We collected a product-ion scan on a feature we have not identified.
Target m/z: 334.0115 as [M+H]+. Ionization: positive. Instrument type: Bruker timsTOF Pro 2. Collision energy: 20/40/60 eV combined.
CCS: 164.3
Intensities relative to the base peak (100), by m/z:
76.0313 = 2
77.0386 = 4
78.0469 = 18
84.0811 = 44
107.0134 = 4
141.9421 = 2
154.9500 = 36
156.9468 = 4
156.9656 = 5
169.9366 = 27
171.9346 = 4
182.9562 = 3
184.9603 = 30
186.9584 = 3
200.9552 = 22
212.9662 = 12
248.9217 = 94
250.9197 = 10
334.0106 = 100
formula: C12H16BrNO3S
smiles: COc1cc(S(=O)(=O)N2CCCCC2)ccc1Br
